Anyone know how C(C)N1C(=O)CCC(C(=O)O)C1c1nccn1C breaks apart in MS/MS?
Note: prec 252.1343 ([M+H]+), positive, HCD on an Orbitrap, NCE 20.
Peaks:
{"productMz": [207.0762, 252.1338, 234.1233, 83.0602, 163.0863, 208.1442, 170.0810, 189.0656],
 "ab": [100, 53, 30, 25, 12, 8, 6, 4]}
